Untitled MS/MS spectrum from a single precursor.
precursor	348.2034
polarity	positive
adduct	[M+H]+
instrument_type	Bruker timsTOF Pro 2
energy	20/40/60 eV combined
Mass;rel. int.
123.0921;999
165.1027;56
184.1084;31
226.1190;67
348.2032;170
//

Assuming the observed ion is [M+H]+, M is 348.2034 - 1.0073 = 347.1961 Da.
Taking C17H25N5O3 from the 22 candidates at 10 ppm (+1.1 ppm error, RDBE 8).
Going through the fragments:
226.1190 C10H16N3O3+, loss of C7H10N2
184.1084 C8H14N3O2+, loss of C9H12N2O
165.1027 C9H13N2O+, loss of C8H13N3O2
123.0921 C7H11N2+, loss of C10H15N3O3
Which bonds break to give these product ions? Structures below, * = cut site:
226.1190 *CC(=O)N1CC(OCc2nc(CC)no2)C1
184.1084 *N1CC(OCc2nc(CC)no2)C1
165.1027 *C(=O)CC(C)c1c(C)n[nH]c1C
123.0921 *C(C)c1c(C)n[nH]c1C
We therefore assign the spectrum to CCc1noc(COC2CN(C(=O)CC(C)c3c(C)n[nH]c3C)C2)n1, a compound of formula C17H25N5O3.
Isomeric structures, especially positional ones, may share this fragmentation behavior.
